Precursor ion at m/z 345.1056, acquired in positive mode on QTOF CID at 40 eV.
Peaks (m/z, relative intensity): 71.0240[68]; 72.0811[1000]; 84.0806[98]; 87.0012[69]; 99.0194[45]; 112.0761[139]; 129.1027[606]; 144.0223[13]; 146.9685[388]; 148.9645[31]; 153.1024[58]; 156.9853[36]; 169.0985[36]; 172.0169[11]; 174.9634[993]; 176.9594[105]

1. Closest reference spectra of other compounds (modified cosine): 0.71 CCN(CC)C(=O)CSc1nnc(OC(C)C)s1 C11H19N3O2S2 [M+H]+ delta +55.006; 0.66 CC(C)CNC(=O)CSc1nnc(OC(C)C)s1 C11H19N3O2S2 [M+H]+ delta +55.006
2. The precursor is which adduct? [M+H]+
3. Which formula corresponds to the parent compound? C13H20N4O3S2
4. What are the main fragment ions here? 174.9634 C4H3N2O2S2+, 146.9685 C3H3N2OS2+, 129.1027 C6H13N2O+, 112.0761 C6H10NO+, 72.0811 C4H10N+
5. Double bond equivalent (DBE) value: 6
6. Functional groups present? amide, thioether, pyrrolidine
7. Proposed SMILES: CC(C)Oc1nnc(SCC(=O)NCC(=O)N2CCCC2)s1
8. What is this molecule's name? N-[2-oxo-2-(pyrrolidin-1-yl)ethyl]-2-{[5-(propan-2-yloxy)-1,3,4-thiadiazol-2-yl]sulfanyl}acetamide
